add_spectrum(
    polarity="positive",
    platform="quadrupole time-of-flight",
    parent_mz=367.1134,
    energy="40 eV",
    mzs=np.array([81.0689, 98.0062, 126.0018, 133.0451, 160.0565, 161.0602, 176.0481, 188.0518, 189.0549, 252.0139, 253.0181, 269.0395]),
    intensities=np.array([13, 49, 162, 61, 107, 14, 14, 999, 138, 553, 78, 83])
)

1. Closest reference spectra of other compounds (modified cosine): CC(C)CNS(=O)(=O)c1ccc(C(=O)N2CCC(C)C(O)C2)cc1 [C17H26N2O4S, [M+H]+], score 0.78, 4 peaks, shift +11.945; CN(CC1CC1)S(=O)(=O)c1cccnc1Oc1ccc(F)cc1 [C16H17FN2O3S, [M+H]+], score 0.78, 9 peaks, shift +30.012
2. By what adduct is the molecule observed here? [M+H]+
3. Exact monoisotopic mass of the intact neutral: 366.1050
4. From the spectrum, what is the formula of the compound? C17H19FN2O4S
5. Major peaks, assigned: 269.0395 C11H10FN2O3S+, 252.0139 C11H7FNO3S+, 160.0565 C10H7FN+
6. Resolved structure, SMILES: O=S(=O)(NC1(C)CCOCC1)c1cccnc1Oc1ccc(F)cc1
